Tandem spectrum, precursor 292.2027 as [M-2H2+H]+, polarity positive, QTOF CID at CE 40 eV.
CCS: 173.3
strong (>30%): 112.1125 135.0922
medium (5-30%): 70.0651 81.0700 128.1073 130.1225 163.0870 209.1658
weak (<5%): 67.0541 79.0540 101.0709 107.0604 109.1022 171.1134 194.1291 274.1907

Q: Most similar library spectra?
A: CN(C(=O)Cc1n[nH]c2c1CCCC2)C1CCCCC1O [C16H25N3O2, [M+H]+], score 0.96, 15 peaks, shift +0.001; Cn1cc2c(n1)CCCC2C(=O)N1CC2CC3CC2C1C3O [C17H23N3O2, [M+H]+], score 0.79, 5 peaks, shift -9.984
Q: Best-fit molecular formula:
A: C16H29N3O2
Q: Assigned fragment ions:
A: 163.0870 C9H11N2O+; 135.0922 C8H11N2+; 112.1125 C7H14N+
Q: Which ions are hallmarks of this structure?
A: 70.0651 = pyrrolinium (proline/pyrrolidine immonium)
Q: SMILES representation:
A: C1(C2CCC2)CCCN1C(=O)NC(C)CN1CCOCC1
